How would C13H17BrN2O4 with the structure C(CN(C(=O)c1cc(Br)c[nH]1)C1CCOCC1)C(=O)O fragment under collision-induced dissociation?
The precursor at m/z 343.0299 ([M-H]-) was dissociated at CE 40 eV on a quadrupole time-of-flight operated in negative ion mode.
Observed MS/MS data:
Peak: 271.0085 / 100
Peak: 143.9453 / 69
Peak: 78.9181 / 16
Peak: 186.9507 / 9
Peak: 240.9977 / 3
Ion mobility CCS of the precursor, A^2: 181.1
